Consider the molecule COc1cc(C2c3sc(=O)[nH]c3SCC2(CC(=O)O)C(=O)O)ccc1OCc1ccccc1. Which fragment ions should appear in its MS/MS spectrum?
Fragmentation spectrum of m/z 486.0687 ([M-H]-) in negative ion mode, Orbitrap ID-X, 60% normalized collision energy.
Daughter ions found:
87.944  75
130.950  25
183.988  27
198.054  21
215.016  19
231.034  100
246.057  99
